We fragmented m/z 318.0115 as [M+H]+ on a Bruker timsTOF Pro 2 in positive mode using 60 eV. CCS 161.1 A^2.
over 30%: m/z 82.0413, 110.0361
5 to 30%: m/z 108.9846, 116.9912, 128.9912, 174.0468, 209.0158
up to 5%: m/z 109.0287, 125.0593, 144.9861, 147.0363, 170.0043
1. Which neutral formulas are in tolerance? C5H12F4N3O2PS2 (-0.8 ppm), C9H3ClF3N7O (+0.8 ppm), C11H9ClFN3O3S (+1.6 ppm); 79 CHNOPSFCl formulas within 10 ppm
2. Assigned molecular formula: C11H9ClFN3O3S
3. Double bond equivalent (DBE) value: 8
4. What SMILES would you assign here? COc1cnc(NS(=O)(=O)c2ccc(F)cc2Cl)nc1
